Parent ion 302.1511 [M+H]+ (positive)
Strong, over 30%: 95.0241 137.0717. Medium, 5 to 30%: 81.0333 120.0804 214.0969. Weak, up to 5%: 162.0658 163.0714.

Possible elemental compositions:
C16H19N3O3 (+3.9 ppm), C9H16FN9O2 (+9.0 ppm), C21H19NO (-9.4 ppm); 30 CHNOPSFCl formulas within 10 ppm
What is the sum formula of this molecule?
C16H19N3O3
Fragment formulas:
214.0969 C12H12N3O+, 137.0717 C7H9N2O+, 120.0804 C8H10N+, 95.0241 C4H3N2O+
Groups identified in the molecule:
carboxylic acid, amide, benzene ring, pyrazole
What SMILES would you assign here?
CC(C(=O)O)c1cccc(NC(=O)c2ccn(C(C)C)n2)c1
Assigned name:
2-{3-[1-(propan-2-yl)-1H-pyrazole-3-amido]phenyl}propanoic acid
MS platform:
Bruker timsTOF Pro 2
Which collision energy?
40 eV
Collision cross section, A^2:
251.2
